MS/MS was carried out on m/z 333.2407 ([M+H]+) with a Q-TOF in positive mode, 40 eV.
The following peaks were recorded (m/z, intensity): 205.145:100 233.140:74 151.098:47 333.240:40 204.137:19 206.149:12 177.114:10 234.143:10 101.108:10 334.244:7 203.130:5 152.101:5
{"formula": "C17H28N6O", "smiles": "CN1CCN(C(=O)C2CCN(c3ccnc(N(C)C)n3)CC2)CC1"}
